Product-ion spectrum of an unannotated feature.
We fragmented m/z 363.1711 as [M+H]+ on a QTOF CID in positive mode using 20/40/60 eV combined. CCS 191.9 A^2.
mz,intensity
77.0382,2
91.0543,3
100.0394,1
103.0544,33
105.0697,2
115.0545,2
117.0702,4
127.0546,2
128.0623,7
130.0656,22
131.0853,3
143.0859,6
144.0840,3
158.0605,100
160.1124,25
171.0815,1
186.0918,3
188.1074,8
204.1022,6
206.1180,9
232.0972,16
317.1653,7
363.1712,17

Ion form [M+H]+; neutral M computed as 363.1711 - 1.0073 = 362.1638.
With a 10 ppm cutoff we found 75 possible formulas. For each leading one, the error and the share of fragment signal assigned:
C19H23FN2O4 -1.0 ppm, 93%
C13H24FN6O3P +1.9 ppm, 92%
C22H22N2O3 +2.2 ppm, 96%
Tied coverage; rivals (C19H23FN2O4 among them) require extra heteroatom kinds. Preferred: C22H22N2O3, +2.2 ppm, RDBE 13.
Key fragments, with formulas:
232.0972 C13H14NO3+, loss of C9H9N
206.1180 C12H16NO2+, loss of C10H7NO
188.1074 C12H14NO+, loss of C10H9NO2
160.1124 C11H14N+, loss of C11H9NO3
158.0605 C10H8NO+, loss of C12H15NO2
130.0656 C9H8N+, loss of C13H15NO3
103.0544 C8H7+, loss of C14H16N2O3
Structural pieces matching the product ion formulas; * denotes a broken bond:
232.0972 *C(=O)N1CCC(C(=O)O)(c2ccccc2)CC1
206.1180 *N1CCC(C(=O)O)(c2ccccc2)CC1
160.1124 *N1CCC(*)(c2ccccc2)CC1
158.0605 *C(=O)c1cc2ccc(C)cc2[nH]1
This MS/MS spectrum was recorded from Cc1ccc2cc(C(=O)N3CCC(C(=O)O)(c4ccccc4)CC3)[nH]c2c1, which has the formula C22H22N2O3.
